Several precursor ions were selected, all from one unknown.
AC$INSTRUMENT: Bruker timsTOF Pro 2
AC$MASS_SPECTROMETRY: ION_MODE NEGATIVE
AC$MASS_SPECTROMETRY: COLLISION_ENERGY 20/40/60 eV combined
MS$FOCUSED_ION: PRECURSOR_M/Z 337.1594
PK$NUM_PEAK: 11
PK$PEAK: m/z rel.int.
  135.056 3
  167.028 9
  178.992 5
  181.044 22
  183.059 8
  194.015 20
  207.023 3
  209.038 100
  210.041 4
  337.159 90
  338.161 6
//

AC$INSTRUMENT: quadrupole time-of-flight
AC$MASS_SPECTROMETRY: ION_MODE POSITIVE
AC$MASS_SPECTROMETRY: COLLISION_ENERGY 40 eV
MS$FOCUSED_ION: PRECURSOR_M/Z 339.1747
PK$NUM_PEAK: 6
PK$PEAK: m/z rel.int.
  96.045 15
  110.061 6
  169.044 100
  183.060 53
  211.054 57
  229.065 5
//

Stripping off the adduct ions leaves 338.1667 from 337.1594 as [M-H]-, 338.1674 from 339.1747 as [M+H]+.
1. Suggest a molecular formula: C17H26N2O3S
2. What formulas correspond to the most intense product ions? from the [M-H]- precursor, 209.038 C9H9N2O2S-; 194.015 C8H6N2O2S-; 183.059 C8H11N2OS-; 181.044 C8H9N2OS-; 167.028 C7H7N2OS-
3. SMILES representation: CSc1nc(C)c(CCC(=O)OC2CCCCCCC2)c(=O)[nH]1
